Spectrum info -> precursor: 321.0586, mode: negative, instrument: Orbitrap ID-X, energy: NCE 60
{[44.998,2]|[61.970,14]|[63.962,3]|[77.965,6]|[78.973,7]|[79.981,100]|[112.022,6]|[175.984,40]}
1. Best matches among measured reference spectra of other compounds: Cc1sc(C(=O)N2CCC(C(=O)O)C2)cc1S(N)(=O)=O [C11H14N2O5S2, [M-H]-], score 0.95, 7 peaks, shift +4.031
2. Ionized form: [M+HCOO]-
3. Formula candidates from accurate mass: C10H16N2O3S2 (+0.6 ppm), C15H10F2O3 (+2.2 ppm), C8H17ClO8 (-2.9 ppm); 22 CHNOPSFCl formulas within 5 ppm
4. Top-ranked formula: C10H16N2O3S2
5. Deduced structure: CCC(C)NC(=O)c1cc(S(N)(=O)=O)c(C)s1
